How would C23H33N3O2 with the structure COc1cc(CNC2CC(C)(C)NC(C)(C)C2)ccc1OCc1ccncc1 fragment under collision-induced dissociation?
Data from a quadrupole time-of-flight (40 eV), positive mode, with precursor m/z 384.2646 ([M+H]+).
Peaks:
strong (>30%): 92.0501 [C6H6N+] 168.0814 [C12H10N+] 196.0762 [C13H10NO+] 228.1025 [C14H14NO2+]
medium (5-30%): 135.0442 [C8H7O2+]
weak (<5%): 106.0657 [C7H8N+] 157.0893 [C11H11N+] 167.0754 [C12H9N+] 185.0844 [C12H11NO+] 195.0677 [C13H9NO+] 200.1086 [C13H14NO+] 213.0778 [C13H11NO2+]
Ion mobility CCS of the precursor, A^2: 185.5
